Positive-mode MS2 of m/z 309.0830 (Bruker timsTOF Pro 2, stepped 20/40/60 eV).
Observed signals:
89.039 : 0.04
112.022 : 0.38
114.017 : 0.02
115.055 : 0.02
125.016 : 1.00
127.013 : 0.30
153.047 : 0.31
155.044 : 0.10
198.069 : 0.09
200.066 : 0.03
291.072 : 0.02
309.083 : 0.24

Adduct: [M+H]+
Diagnostic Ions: 125.016 = chlorobenzyl
Formula: C15H17ClN2OS
Smiles: CC(C)(C(=O)NCCc1nccs1)c1ccccc1Cl
